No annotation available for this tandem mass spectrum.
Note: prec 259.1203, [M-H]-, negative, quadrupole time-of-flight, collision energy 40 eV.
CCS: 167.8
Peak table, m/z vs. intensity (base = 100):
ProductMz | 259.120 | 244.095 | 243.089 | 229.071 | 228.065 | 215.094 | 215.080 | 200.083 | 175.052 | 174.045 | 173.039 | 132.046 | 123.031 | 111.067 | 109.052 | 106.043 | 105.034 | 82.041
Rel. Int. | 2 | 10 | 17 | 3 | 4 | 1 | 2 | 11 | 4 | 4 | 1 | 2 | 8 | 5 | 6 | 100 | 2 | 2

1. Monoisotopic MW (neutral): 260.1273
2. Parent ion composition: C13H15N4O2-
3. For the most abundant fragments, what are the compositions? 244.095 C12H12N4O2-, 243.089 C12H11N4O2-, 200.083 C11H10N3O-, 123.031 C4H3N4O-, 109.052 C4H5N4-
4. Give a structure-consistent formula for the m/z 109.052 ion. C4H5N4-
5. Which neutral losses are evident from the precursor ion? CH3 (a methyl radical) to 244.095
6. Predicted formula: C13H16N4O2
7. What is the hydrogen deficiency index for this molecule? 8
8. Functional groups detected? amide, methoxy, benzene ring
9. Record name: N-(1,3-dimethyl-1H-1,2,4-triazol-5-yl)-3-methoxy-4-methylbenzamide
10. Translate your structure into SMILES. COc1cc(C(=O)Nc2nc(C)nn2C)ccc1C
